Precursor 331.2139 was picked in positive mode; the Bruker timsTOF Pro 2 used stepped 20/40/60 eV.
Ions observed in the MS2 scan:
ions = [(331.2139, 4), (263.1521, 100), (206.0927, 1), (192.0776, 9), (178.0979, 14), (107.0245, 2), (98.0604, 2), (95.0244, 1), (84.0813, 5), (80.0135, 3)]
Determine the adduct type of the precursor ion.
[M+H]+
What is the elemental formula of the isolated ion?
C18H27N4O2+
Formula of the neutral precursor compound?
C18H26N4O2
Which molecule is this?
N-cyclopropyl-N-(1-cyclopropylethyl)-2-[4-(pyrrolidine-1-carbonyl)-1H-pyrazol-1-yl]acetamide
Identify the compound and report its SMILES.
CC(C1CC1)N(C(=O)Cn1cc(C(=O)N2CCCC2)cn1)C1CC1
